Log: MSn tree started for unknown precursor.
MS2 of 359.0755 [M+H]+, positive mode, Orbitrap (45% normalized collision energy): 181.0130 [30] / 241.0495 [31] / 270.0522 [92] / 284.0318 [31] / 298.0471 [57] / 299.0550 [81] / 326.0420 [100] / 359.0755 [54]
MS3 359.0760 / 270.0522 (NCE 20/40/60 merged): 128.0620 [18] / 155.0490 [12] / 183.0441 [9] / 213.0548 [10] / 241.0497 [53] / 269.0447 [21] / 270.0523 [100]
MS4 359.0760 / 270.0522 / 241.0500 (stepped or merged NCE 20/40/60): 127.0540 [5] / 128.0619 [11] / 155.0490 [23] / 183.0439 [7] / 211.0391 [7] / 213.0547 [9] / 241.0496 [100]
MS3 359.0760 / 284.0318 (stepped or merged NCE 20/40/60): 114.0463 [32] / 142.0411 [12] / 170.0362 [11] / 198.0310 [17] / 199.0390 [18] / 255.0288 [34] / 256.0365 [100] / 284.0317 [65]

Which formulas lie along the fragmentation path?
C18H15O8+, minus C3H5O3 gives C15H10O5+, minus CHO gives C14H9O4+
C18H15O8+, minus C3H7O2 gives C15H8O6+
{"formula": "C18H14O8", "np_class": "Shikimates and Phenylpropanoids > Isoflavonoids > Isoflavones", "smiles": "COc1cc(-c2coc3cc4c(c(O)c3c2=O)OCO4)cc(O)c1OC", "name": "Dichotomitin", "main_genus": "Iris"}
